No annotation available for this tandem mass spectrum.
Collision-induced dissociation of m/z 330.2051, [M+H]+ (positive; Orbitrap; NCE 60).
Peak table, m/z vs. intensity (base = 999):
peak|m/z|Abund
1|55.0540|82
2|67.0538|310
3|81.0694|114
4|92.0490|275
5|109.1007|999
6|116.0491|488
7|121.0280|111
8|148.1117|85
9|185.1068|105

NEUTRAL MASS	329.1991
PRECURSOR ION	C20H28NO3+
FRAGMENTS	148.1117 C10H14N+; 121.0280 C7H5O2+; 116.0491 C8H6N+; 109.1007 C8H13+; 92.0490 C6H6N+; 81.0694 C6H9+; 67.0538 C5H7+; 55.0540 C4H7+
FORMULA	C20H27NO3
RDBE	8
GROUPS	lactone, amide, benzene ring
SMILES	C1CC2(C(=O)Nc3ccc(CCCC)cc3)OC(=O)C1(C)C2(C)C
NAME	N-(4-butylphenyl)-4,7,7-trimethyl-3-oxo-2-oxabicyclo[2.2.1]heptane-1-carboxamide
